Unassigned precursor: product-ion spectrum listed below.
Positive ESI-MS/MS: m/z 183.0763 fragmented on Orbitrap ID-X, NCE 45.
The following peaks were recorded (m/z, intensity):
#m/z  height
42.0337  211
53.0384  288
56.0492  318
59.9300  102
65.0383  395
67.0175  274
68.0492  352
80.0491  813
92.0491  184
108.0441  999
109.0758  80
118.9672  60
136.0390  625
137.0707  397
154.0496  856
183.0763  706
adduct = [M+H]+
formula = C8H10N2O3
smiles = OC(=O)c1c(C)c(C)nn(C)c1=O
